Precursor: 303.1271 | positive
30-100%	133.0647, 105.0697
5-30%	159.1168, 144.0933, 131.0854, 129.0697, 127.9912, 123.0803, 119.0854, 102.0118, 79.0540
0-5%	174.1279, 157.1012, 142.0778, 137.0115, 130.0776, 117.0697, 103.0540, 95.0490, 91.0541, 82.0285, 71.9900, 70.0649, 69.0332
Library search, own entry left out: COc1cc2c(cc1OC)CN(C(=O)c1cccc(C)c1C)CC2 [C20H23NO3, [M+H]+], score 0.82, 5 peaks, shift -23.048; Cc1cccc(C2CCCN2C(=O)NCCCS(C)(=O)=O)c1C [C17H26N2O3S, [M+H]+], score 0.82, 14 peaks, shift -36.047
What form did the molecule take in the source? [M+H]+
Which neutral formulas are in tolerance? C13H20FN2O3P (+0.9 ppm), C15H18N4OS (-1.0 ppm), C10H21F2N2O4P (-2.9 ppm), C11H21ClF2N2O3 (-3.5 ppm), C12H19FN4O2S (-4.8 ppm); 20 CHNOPSFCl formulas within 5 ppm
What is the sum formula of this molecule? C15H18N4OS
Calculated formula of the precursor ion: C15H19N4OS+
Predicted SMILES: Cc1ccc(C)c(C2CCCN2C(=O)Nc2cnns2)c1
Instrument: Orbitrap ID-X
CE: NCE 60%
